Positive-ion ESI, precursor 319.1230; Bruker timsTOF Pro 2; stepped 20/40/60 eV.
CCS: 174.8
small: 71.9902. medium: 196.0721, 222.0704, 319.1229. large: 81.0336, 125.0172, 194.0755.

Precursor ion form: [M+H]+. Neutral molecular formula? C15H18N4O2S. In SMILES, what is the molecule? O=C(NCc1ccco1)C1CCCN1c1nnc(C2CC2)s1.
